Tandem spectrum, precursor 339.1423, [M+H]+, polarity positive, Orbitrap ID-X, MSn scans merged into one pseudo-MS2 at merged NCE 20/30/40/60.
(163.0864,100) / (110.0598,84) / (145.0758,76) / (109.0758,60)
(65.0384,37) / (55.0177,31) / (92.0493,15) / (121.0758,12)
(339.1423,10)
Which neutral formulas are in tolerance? C16H17F3N4O (-1.2 ppm), C18H21ClF2N2 (-3.3 ppm), C13H23F5O2S (+3.3 ppm), C13H18F4N4O2 (-4.6 ppm), C13H26N2O4S2 (+4.8 ppm); 29 CHNOPSFCl formulas within 5 ppm
What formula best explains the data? C16H17F3N4O
Formula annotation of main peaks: 163.0864 C9H11N2O+; 145.0758 C9H9N2+; 109.0758 C6H9N2+; 92.0493 C6H6N+; 55.0177 C3H3O+
2D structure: Cc1ccnc(NC(=O)CCn2nc(C(F)(F)F)cc2C2CC2)c1
